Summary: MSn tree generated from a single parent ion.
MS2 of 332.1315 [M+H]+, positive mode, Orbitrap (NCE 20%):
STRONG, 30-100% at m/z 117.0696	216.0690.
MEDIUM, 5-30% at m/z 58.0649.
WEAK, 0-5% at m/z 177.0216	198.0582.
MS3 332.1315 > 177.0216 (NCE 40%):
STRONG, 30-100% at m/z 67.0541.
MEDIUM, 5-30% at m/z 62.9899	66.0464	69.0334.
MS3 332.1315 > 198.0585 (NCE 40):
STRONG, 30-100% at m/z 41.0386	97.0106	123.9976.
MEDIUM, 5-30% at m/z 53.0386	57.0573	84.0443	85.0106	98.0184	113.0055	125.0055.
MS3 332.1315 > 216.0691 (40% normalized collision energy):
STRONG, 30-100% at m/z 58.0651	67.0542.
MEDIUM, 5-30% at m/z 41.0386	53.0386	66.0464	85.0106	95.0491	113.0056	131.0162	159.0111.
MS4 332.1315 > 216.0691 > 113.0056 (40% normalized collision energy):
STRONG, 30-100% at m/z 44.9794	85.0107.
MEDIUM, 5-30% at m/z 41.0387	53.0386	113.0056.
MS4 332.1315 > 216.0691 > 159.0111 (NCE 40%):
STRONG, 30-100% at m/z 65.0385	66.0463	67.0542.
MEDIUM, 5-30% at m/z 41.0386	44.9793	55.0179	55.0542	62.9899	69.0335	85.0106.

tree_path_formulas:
C18H22NO3S+ -(C9H10O)-> C9H12NO2S+
C18H22NO3S+ -(C9H8)-> C9H14NO3S+ -(C4H9NO2)-> C5H5OS+
C18H22NO3S+ -(C9H8)-> C9H14NO3S+ -(C3H7N)-> C6H7O3S+
- Which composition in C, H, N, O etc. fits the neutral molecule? C18H21NO3S
- Annotation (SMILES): C=CCN(C(=O)CC1C=CS(=O)(=O)C1)C1CCc2ccccc21
